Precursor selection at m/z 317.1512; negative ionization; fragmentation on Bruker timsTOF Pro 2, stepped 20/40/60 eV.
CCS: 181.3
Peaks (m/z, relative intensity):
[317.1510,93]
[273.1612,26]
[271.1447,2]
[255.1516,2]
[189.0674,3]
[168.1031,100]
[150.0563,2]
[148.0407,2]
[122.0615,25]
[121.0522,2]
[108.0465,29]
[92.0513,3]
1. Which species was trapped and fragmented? [M-H]-
2. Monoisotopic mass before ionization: 318.1580
3. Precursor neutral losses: CO2 (carbon dioxide) to 273.1612
4. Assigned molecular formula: C17H22N2O4
5. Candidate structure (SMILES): Cc1ccn(CC(=O)N2C(C(=O)O)CC3CCCCC32)c(=O)c1
